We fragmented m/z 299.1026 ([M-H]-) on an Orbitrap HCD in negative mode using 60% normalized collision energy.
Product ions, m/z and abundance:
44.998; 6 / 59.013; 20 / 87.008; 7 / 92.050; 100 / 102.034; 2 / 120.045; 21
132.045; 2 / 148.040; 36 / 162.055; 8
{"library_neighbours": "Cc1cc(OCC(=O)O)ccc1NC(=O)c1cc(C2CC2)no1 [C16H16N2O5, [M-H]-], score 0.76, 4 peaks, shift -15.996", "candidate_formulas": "C10H17N6O3P (-0.3 ppm), C7H15F3N8S (+2.1 ppm), C15H19F2O2P (+2.7 ppm), C9H21FN4O2S2 (+2.9 ppm), C16H16N2O4 (-3.8 ppm); 20 CHNOPSFCl formulas within 5 ppm", "formula": "C16H16N2O4", "class": "Benzene and substituted derivatives", "smiles": "c1cccc(NC(=O)C(O)C(O)C(=O)Nc2ccccc2)c1", "name": "2,3-dihydroxy-N,N'-diphenylbutanediamide"}
